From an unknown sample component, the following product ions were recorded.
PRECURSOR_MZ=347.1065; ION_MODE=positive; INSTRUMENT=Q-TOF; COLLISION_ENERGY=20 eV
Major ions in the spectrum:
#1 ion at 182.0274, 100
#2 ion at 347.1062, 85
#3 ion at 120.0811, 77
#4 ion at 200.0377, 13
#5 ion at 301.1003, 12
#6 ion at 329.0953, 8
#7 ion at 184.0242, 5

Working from [M+H]+: M = 347.1065 - 1.0073 = 346.0992 Da.
A 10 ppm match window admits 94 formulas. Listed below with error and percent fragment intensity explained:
C10H18N8O2S2 -0.5 ppm, 100%
C17H18N2O4S +1.4 ppm, 98%
C14H19FN2O5S -1.9 ppm, 100%
C12H13F3N6O3 -2.6 ppm, 100%
Both C17H18N2O4S and C10H18N8O2S2 annotate the same product ions, yet the formula is C17H18N2O4S (+1.4 ppm, RDBE 10).
Main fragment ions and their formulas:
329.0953 C17H17N2O3S+, loss of water (H2O)
301.1003 C16H17N2O2S+, loss of formic acid (or H2O + CO) (CH2O2)
182.0274 C8H8NO2S+, loss of C9H11NO2
120.0811 C8H10N+, loss of C9H9NO4S
Fragment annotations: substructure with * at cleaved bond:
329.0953 *C(=O)C(C)c1ccc(NC(=O)c2csc(C3CCCO3)n2)cc1
301.1003 *C(C)c1ccc(NC(=O)c2csc(C3CCCO3)n2)cc1
182.0274 *C(=O)c1csc(C2CCCO2)n1
120.0811 *Nc1ccc(C(*)C)cc1
This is 2-{4-[2-(oxolan-2-yl)-1,3-thiazole-4-amido]phenyl}propanoic acid (C17H18N2O4S): CC(C(=O)O)c1ccc(NC(=O)c2csc(C3CCCO3)n2)cc1
FYI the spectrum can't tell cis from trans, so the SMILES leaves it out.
